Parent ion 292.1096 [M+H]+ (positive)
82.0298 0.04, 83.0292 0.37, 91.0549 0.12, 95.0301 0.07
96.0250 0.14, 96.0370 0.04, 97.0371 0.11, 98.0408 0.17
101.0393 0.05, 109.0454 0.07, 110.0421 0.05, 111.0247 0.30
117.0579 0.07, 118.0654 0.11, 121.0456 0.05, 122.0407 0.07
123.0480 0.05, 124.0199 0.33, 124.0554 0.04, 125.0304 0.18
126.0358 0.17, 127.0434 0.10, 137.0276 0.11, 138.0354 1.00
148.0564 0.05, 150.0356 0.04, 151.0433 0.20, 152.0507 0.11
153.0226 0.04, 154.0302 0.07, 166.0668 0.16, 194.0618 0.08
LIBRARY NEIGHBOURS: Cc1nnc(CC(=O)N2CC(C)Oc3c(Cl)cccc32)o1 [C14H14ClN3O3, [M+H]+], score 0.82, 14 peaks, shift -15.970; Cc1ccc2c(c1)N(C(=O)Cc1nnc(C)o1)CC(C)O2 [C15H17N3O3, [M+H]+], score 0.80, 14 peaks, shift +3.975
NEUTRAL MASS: 291.1019
CANDIDATE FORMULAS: C6H16ClF2N7O2 (+0.4 ppm), C14H14FN3O3 (+1.4 ppm), C11H21ClF3NS (-4.2 ppm); 37 CHNOPSFCl formulas within 10 ppm
FORMULA: C14H14FN3O3
GROUPS: amide, benzene ring, aryl fluoride
SMILES: Cc1nnc(CC(=O)N2CC(C)Oc3c(F)cccc32)o1
NAME: 1-(8-fluoro-2-methyl-3,4-dihydro-2H-1,4-benzoxazin-4-yl)-2-(5-methyl-1,3,4-oxadiazol-2-yl)ethan-1-one
INSTRUMENT: Bruker timsTOF Pro 2
COLLISION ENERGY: 60 eV
CCS: 166.9
